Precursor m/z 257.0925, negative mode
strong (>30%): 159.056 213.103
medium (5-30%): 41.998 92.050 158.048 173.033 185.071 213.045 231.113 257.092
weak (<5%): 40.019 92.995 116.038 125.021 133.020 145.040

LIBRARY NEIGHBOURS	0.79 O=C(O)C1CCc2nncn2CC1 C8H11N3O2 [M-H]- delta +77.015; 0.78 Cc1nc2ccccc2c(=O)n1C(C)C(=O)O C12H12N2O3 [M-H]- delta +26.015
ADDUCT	[M-H]-
NEUTRAL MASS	258.1004
CANDIDATE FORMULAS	C9H15ClN6O (+0.7 ppm), C8H15N6O2P (+1.4 ppm), C9H14F4N2O2 (+2.5 ppm), C14H14N2O3 (-2.6 ppm), C14H17ClF2 (+4.2 ppm); 10 CHNOPSFCl formulas within 5 ppm
FORMULA	C14H14N2O3
FRAGMENTS	213.103 C13H13N2O-, 159.056 C9H7N2O-, 158.048 C9H6N2O-
DIAGNOSTIC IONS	41.998 = cyanate
SMILES	O=C(O)c1ccc2c(=O)n3c(nc2c1)CCCCC3
INSTRUMENT	Orbitrap ID-X, MSn scans merged into one pseudo-MS2
COLLISION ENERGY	NCE 20/30/40/60 merged
